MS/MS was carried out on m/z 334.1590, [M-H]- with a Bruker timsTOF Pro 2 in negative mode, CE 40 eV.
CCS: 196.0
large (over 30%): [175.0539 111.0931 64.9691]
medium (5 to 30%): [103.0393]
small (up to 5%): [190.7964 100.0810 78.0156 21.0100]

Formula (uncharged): C17H25N3O2S. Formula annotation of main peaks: 175.0539 C6H11N2O2S-; 111.0931 C6H11N2-; 64.9691 HO2S-. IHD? 7. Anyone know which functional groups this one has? tertiary amine; nitrile; sulfonamide; benzene ring; piperidine. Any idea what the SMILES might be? CCCN1CCC(CNS(=O)(=O)Cc2cccc(C#N)c2)CC1. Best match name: 1-(3-cyanophenyl)-N-[(1-propylpiperidin-4-yl)methyl]methanesulfonamide.
